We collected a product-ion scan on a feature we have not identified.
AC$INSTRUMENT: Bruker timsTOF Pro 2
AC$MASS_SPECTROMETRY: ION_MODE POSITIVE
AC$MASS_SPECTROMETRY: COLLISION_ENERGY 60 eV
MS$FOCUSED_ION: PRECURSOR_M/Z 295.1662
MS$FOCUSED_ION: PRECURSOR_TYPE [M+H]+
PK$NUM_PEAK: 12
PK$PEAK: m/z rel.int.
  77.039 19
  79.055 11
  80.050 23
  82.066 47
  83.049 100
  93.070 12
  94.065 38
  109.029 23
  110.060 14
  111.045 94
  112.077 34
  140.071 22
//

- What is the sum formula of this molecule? C15H22N2O4
- Structure, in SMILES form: O=C(NC1CC2(CCC2)C1)N1CC2COCC2(C(=O)O)C1
